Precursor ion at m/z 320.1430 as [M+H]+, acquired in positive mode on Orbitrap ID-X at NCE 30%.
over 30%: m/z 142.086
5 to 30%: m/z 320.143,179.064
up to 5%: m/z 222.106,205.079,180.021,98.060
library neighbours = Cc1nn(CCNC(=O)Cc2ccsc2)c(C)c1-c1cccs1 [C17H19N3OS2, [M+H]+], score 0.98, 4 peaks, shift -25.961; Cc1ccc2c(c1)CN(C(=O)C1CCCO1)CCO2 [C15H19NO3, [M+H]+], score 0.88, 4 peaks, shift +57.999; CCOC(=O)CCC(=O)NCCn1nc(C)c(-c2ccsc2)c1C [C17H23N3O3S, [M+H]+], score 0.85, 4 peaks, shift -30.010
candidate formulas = C16H18F5N (-0.7 ppm), C16H21N3O2S (+0.9 ppm), C12H24ClF2NO4 (-1.5 ppm), C11H16F3N7O (-3.5 ppm), C13H19F2N3O4 (+4.3 ppm); 23 CHNOPSFCl formulas within 5 ppm
formula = C16H21N3O2S
fragments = 205.079 C11H13N2S+, 179.064 C9H11N2S+, 142.086 C7H12NO2+
rdbe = 8
groups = amide, thiophene, pyrazole
smiles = c1(C)c(-c2cccs2)c(C)nn1CCNC(=O)C1CCOC1
